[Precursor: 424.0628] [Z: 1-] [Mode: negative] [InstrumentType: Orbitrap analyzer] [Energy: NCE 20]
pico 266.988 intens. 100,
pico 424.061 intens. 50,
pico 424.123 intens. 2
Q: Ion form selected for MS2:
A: [M-H]-
Q: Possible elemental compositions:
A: C19H20ClNO6S (+0.2 ppm), C26H13F2NOS (+3.5 ppm), C16H17ClF4N3O2P (+4.2 ppm); 120 CHNOPSFCl formulas within 5 ppm
Q: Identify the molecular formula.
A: C19H20ClNO6S
Q: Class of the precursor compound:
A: Benzenoids > Benzene and substituted derivatives > Diphenylethers
Q: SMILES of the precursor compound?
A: O=C(NO)C1(CS(=O)(=O)c2ccc(Oc3ccc(Cl)cc3)cc2)CCOCC1
